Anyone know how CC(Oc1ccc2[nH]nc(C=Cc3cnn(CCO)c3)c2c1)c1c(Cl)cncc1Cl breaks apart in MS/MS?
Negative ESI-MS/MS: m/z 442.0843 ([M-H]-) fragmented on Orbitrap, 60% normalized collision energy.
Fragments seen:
MZ & int \\
143.0249 & 81 \\
180.0566 & 132 \\
195.0559 & 81 \\
196.0512 & 177 \\
207.0435 & 173 \\
208.0512 & 1000 \\
209.0720 & 41 \\
210.0668 & 219 \\
223.0621 & 160 \\
237.0777 & 254 \\
238.0856 & 68 \\
268.0962 & 89 \\
